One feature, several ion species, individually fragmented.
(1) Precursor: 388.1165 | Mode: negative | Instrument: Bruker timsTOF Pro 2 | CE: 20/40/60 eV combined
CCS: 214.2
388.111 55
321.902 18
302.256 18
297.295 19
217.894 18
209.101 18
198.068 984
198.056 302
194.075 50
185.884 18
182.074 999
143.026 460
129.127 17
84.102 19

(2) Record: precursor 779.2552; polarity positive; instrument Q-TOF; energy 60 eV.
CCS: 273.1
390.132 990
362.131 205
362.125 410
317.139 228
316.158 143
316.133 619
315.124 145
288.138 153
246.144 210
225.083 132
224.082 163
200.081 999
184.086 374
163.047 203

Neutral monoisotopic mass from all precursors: 389.1238 from 388.1165 as [M-H]-; 389.1240 from 779.2552 as [2M+H]+.
formula: C19H15N7O3
fragments: from the [2M+H]+ precursor, 390.132 C19H16N7O3+, 200.081 C11H10N3O+, 184.086 C11H10N3+
name: N-[5-(1H-imidazol-2-yl)-2-methylphenyl]-1-(3-nitrophenyl)-1H-1,2,3-triazole-4-carboxamide
smiles: Cc1ccc(-c2ncc[nH]2)cc1NC(=O)c1cn(-c2cccc([N+](=O)[O-])c2)nn1
